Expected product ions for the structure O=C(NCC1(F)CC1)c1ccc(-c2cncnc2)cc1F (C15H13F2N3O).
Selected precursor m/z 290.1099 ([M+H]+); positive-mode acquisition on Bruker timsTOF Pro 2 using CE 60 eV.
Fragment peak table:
101.039 [12],
120.037 [49],
146.040 [17],
147.048 [12],
173.052 [88],
174.059 [100],
200.063 [22]
Ion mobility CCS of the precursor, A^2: 178.2
